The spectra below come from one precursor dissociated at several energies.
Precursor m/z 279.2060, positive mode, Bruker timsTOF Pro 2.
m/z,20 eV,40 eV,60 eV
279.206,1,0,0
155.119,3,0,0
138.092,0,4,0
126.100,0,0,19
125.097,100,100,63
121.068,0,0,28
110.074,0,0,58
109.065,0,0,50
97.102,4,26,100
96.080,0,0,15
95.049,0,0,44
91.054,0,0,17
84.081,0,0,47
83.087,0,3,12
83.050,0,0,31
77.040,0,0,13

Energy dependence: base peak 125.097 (C8H13O+) at low CE -> 97.102 (C7H13+) at high CE.
Adduct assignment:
[M+H]+
Can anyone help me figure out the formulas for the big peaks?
125.097 C8H13O+; 110.074 C7H10O+; 109.065 C7H9O+; 97.102 C7H13+; 96.080 C6H10N+; 95.049 C6H7O+; 91.054 C7H7+; 84.081 C5H10N+
Elemental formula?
C16H26N2O2
Annotated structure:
CC1(C)C(C(=O)NC2CCC(=O)NC23CCC3)C1(C)C
